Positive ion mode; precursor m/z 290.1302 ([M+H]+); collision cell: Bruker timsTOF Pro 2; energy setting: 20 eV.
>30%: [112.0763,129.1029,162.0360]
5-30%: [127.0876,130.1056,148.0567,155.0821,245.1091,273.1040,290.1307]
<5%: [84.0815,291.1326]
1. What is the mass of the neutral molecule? 289.1227
2. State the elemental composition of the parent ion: C15H17FN3O2+
3. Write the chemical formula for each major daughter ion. 273.1040 C15H14FN2O2+, 162.0360 C9H5FNO+, 155.0821 C7H11N2O2+, 129.1029 C6H13N2O+, 112.0763 C6H10NO+
4. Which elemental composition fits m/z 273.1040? C15H14FN2O2+
5. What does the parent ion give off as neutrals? H3N (ammonia) to 273.1040
6. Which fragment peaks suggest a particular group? 84.0815 = tetrahydropyridinium (piperidine type)
7. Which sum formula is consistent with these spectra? C15H16FN3O2
8. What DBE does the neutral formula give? 9
9. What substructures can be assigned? amide, benzene ring, indole, piperidine, aryl fluoride
10. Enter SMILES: O=C(N)C1CCN(C(=O)c2cc3c(F)cccc3[nH]2)CC1
